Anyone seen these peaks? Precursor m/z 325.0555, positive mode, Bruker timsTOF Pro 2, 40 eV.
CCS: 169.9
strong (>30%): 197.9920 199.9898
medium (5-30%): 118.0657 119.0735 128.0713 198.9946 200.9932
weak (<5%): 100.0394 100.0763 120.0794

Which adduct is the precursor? [M+H]+
What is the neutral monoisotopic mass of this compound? 324.0473
Ion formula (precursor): C14H18BrN2O2+
Key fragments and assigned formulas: 197.9920 C8H9BrN+; 128.0713 C6H10NO2+; 119.0735 C8H9N+; 118.0657 C8H8N+
m/z 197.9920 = C8H9BrN+
Which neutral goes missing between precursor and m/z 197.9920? C6H9NO2
Elemental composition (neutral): C14H17BrN2O2
RDB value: 7
What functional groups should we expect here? amide; lactam; benzene ring; aryl bromide
Please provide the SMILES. CCNC(=O)C1CC(=O)N(c2ccc(Br)c(C)c2)C1
